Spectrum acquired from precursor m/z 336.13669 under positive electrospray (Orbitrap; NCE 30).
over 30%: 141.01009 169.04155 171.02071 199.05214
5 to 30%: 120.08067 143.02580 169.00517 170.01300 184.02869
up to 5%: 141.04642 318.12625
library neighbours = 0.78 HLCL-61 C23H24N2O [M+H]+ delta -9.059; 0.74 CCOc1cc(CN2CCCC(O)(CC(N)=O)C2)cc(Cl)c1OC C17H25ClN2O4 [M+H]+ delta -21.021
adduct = [M+H]+
formula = C18H22ClNO3
fragments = 199.05214 C10H12ClO2+, 171.02071 C8H8ClO2+, 169.04155 C9H10ClO+, 143.02580 C7H8ClO+, 141.01009 C7H6ClO+
groups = alcohol, methoxy, secondary amine, benzene ring, aryl chloride
smiles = CCOc1c(CNCC(O)c2ccccc2)cc(Cl)cc1OC
